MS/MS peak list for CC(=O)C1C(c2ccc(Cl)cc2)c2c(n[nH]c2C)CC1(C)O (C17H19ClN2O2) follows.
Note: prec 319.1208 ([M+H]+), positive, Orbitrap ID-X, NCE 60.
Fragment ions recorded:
m=43.0179;h=0.64
m=95.0605;h=1.00
m=96.0685;h=0.40
m=109.0764;h=0.34
m=121.0764;h=0.34
m=147.0922;h=0.42
m=259.1014;h=0.57
